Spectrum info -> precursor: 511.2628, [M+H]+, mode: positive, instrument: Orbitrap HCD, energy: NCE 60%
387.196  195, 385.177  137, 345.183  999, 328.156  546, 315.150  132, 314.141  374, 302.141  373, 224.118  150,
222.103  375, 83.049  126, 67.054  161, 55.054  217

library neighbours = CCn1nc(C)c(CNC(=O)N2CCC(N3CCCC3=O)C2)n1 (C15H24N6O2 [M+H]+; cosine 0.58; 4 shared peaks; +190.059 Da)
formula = C27H32F2N6O2
smiles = CC(=O)N1CCc2c(c(N3CCCc4cc(-c5cnn(C)c5)c(C(F)F)cc43)nn2C2CCOCC2)C1
